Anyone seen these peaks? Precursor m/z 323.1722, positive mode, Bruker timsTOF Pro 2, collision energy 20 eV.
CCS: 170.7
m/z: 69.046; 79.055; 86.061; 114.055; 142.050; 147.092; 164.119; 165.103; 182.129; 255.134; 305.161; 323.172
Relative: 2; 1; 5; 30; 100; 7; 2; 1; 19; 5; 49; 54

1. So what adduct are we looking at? [M+H]+
2. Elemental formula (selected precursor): C15H23N4O4+
3. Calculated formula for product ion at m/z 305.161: C15H21N4O3+
4. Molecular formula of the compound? C15H22N4O4
5. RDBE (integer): 7
6. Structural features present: amide, lactam, alcohol, morpholine, pyrazole
7. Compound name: rac-N-[(1R,2R)-2-hydroxy-4-[(1H-pyrazol-1-yl)methyl]cyclopentyl]-2-(3-oxomorpholin-4-yl)acetamide
8. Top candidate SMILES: O=C(CN1CCOCC1=O)NC1CC(Cn2cccn2)CC1O
